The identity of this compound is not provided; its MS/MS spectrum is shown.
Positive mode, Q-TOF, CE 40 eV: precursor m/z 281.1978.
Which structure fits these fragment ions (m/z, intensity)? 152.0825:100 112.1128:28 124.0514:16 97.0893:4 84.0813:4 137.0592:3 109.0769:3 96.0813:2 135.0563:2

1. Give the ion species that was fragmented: [M+H]+
2. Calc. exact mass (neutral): 280.1899
3. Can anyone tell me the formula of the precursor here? C14H25N4O2+
4. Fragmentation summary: 152.0825 C7H10N3O+; 137.0592 C8H9O2+; 124.0514 C5H6N3O+; 112.1128 C7H14N+; 97.0893 C6H11N+; 84.0813 C5H10N+
5. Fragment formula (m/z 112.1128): C7H14N+
6. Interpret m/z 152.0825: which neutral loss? C7H15NO
7. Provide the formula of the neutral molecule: C14H24N4O2
8. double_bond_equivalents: 5
9. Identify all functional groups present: alcohol; urea; pyrrolidine; pyrazole
10. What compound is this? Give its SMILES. CCc1nn(C)cc1NC(=O)N1CCCC1C(C)(C)O
